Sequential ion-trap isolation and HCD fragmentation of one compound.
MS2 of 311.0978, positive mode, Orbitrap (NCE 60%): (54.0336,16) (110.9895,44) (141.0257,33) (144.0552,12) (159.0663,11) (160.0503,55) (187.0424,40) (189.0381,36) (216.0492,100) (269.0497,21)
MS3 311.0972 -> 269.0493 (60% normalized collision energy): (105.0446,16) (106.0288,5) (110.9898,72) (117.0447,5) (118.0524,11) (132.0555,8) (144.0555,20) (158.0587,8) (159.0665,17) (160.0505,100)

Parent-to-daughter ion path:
C11H10F3N8+ -(C3H6)-> C8H4F3N8+
What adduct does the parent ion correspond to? [M+H]+
State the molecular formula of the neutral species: C11H9F3N8
Write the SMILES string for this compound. FC(F)(F)c1nnc2ccc(N3CC(n4nccn4)C3)nn12
